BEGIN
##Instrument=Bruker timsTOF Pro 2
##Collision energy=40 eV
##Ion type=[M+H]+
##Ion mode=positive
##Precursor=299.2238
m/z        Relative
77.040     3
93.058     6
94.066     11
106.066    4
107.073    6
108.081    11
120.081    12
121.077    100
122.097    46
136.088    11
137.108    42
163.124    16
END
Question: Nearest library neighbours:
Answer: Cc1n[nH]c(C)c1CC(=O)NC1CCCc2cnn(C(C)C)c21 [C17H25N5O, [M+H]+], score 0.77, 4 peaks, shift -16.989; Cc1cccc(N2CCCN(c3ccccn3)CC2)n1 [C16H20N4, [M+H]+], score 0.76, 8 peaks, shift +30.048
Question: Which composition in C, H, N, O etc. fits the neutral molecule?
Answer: C18H26N4
Question: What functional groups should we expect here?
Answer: secondary amine; pyridine; pyrazole
Question: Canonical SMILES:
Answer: CCc1ccc(CNC2CCCc3cnn(C(C)C)c32)cn1
